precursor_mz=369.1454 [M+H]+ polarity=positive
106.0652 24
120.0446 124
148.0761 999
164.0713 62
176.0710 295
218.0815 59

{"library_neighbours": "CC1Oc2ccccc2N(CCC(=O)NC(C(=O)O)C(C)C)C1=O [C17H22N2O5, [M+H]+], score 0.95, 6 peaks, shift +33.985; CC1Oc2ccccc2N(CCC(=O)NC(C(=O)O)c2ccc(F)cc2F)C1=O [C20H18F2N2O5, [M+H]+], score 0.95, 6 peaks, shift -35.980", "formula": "C20H20N2O5", "fragments": "176.0710 C10H10NO2+, 148.0761 C9H10NO+, 120.0446 C7H6NO+", "smiles": "CC1Oc2ccccc2N(CCC(=O)NC(C(=O)O)c2ccccc2)C1=O", "instrument": "Bruker timsTOF Pro 2", "collision_energy": "40 eV", "ccs": "190.1"}
